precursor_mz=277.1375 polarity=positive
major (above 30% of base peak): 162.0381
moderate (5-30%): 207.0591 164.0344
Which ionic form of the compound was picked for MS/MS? [M+H]+. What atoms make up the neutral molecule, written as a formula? C15H20N2OS. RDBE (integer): 7. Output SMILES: CCC(C)(C)NC(=O)C(C)Sc1cccc(C#N)c1. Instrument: Bruker timsTOF Pro 2. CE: 20 eV. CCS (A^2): 165.0.
